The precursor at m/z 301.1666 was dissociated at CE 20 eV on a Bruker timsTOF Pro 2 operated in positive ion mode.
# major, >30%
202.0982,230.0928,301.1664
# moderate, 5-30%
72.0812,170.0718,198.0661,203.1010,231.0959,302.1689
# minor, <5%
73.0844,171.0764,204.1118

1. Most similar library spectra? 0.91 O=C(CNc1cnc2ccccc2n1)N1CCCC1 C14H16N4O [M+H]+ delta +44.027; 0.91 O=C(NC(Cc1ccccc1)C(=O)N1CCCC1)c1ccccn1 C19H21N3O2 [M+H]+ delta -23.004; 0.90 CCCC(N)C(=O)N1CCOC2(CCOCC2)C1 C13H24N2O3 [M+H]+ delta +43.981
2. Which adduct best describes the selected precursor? [M+H]+
3. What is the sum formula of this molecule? C16H20N4O2
4. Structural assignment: COC1CC(C(=O)N2CCCC2)N(c2ccc(C#N)nc2)C1
5. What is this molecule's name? 5-[(2S,4S)-4-methoxy-2-(pyrrolidine-1-carbonyl)pyrrolidin-1-yl]pyridine-2-carbonitrile
